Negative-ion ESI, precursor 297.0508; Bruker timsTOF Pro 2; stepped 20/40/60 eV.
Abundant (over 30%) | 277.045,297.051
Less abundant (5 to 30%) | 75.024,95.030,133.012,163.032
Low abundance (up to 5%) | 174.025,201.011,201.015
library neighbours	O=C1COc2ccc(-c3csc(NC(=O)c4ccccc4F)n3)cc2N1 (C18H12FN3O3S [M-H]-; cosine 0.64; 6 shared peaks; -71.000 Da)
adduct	[M-H]-
candidate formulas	C16H11FN2OS (+1.6 ppm), C14H16FO2PS (-4.0 ppm), C11H11F5N2S (+5.9 ppm), C12H11FN2O6 (-6.8 ppm), C8H10ClF3N6O (+8.1 ppm); 64 CHNOPSFCl formulas within 10 ppm
formula	C16H11FN2OS
groups	amide; benzene ring; thiazole; aryl fluoride
smiles	O=C(Nc1nc(-c2ccccc2)cs1)c1ccccc1F
name	2-fluoro-N-(4-phenyl-1,3-thiazol-2-yl)benzamide
